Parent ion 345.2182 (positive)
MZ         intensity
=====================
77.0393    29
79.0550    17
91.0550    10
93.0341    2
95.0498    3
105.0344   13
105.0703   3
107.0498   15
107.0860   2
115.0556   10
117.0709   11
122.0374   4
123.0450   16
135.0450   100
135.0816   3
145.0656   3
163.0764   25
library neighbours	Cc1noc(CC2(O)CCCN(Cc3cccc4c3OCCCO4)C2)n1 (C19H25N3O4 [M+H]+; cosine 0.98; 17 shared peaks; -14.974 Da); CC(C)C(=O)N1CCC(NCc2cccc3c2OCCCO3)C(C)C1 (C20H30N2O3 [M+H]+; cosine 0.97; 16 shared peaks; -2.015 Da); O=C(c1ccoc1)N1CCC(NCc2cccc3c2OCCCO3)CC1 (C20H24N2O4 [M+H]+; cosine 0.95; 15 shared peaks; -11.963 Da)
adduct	[M+H]+
candidate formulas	C13H28N8OS (+0.7 ppm), C20H28N2O3 (+2.7 ppm), C18H25FN6 (-4.5 ppm), C20H31ClF2 (+7.8 ppm); 27 CHNOPSFCl formulas within 10 ppm
formula	C20H28N2O3
fragments	163.0764 C10H11O2+; 135.0450 C8H7O2+; 123.0450 C7H7O2+; 117.0709 C9H9+; 107.0498 C7H7O+; 105.0344 C7H5O+; 79.0550 C6H7+; 77.0393 C6H5+
diagnostic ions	91.0550 = benzyl/tropylium, 77.0393 = phenyl
smiles	c1(CNC2CCN(C(=O)C3CCCC3)C2)cccc2c1OCCCO2
instrument	Bruker timsTOF Pro 2
collision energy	60 eV
ccs	186.1
